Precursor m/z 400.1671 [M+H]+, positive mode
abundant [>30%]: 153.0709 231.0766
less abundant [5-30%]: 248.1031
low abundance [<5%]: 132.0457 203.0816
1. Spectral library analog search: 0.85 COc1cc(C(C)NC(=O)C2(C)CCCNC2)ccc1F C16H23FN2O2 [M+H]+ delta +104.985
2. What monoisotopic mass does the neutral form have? 399.1594
3. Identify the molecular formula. C21H22FN3O4
4. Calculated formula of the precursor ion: C21H23FN3O4+
5. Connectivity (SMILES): CCn1c(=O)c2ccccc2n(CC(=O)NC(C)c2cc(F)ccc2OC)c1=O
6. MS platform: Orbitrap ID-X
7. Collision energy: NCE 15
